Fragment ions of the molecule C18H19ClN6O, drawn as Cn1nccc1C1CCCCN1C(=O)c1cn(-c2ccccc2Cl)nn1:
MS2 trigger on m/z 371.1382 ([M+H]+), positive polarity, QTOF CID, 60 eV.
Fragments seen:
Strong: m/z 84.0813 [C5H10N+] 111.0000 [C6H4Cl+] 117.0577 [C8H7N+] 122.9999 150.0108 178.0057
Medium: m/z 95.0613 [C5H7N2+] 138.0107
